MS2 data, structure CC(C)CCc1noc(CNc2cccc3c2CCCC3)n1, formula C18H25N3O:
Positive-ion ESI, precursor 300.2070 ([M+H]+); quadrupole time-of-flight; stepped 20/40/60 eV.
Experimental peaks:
strong (>30%): 160.113 [C11H14N+] 145.089 [C10H11N+]
medium (5-30%): 144.081 [C10H10N+] 130.065 [C9H8N+] 118.066 [C8H8N+]
weak (<5%): 158.096 [C11H12N+] 132.082 [C9H10N+] 91.054 [C7H7+]
Ion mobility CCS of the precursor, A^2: 182.9
